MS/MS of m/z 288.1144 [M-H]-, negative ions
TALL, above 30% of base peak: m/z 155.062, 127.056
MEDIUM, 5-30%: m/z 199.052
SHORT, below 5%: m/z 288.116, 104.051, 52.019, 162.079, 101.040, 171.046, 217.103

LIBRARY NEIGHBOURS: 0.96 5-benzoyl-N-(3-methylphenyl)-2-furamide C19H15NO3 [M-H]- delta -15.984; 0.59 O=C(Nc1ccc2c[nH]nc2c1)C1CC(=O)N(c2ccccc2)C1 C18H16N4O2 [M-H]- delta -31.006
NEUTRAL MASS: 289.1215
FORMULA: C18H15N3O
FRAGMENTS: 155.062 C10H7N2-
SMILES: C(NC(=O)c1cnnc(-c2ccccc2)c1)c1ccccc1
INSTRUMENT: Orbitrap ID-X
COLLISION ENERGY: NCE 30%
